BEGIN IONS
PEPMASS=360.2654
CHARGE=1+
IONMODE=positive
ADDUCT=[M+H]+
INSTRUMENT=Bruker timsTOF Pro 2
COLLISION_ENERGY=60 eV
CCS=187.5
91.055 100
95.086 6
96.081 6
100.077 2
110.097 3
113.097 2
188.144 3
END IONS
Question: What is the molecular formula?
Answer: C21H33N3O2
Question: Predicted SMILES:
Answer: CCC1(CO)CCCN1C(=O)NCC1CCN(Cc2ccccc2)CC1
